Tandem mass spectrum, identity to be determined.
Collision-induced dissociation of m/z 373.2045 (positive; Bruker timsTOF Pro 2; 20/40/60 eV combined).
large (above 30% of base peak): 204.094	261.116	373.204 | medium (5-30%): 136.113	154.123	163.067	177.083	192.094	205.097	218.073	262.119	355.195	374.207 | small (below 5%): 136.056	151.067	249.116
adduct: [M+H]+
neutral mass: 372.1962
fragments: 355.195 C20H24FN4O+; 261.116 C13H14FN4O+; 218.073 C11H9FN3O+; 204.094 C11H11FN3+; 192.094 C10H11FN3+; 177.083 C10H10FN2+; 154.123 C9H16NO+; 136.113 C9H14N+
formula: C20H25FN4O2
rdbe: 10
groups: amide, alcohol, tertiary amine, benzene ring, pyrrolidine, pyrazole, aryl fluoride
smiles: Cc1cc(NC(=O)CN2CCC(O)C23CCCC3)n(-c2ccc(F)cc2)n1
